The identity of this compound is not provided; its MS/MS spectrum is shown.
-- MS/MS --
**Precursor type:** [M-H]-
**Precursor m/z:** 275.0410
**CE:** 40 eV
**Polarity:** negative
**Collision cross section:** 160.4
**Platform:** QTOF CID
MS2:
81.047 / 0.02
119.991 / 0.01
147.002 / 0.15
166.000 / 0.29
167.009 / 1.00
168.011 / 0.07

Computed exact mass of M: 276.0481. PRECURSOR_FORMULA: C12H8FN4OS-. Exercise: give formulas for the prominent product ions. 167.009 C7H4FN2S-, 166.000 C7H3FN2S-, 147.002 C7H3N2S-. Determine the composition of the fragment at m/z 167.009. C7H4FN2S-. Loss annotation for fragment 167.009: C5H4N2O. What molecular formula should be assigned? C12H9FN4OS. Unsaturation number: 10. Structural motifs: amide; benzene ring; pyrazole; thiazole; aryl fluoride. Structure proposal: N(C(=O)c1cnn(C)c1)c1nc2ccc(F)cc2s1. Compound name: N-(6-fluoro-1,3-benzothiazol-2-yl)-1-methyl-1H-pyrazole-4-carboxamide.
